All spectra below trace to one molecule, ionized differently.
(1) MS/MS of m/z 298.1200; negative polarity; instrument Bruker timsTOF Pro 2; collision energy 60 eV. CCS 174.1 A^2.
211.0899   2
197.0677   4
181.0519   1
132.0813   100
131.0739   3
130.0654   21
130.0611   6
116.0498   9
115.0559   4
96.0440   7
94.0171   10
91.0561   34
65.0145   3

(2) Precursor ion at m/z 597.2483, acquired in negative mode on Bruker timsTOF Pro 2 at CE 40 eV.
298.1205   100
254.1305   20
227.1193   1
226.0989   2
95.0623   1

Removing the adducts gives 299.1273 from 298.1200 as [M-H]-; 299.1278 from 597.2483 as [2M-H]-.
- Which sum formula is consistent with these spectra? C16H17N3O3
- What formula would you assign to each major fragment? from the [M-H]- precursor, 132.0813 C9H10N-, 130.0654 C9H8N-, 116.0498 C8H6N-, 94.0171 C4H2N2O-, 91.0561 C7H7-
- What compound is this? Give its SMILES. CCn1cc(C(=O)Nc2ccc(C3CC3C(=O)O)cc2)cn1
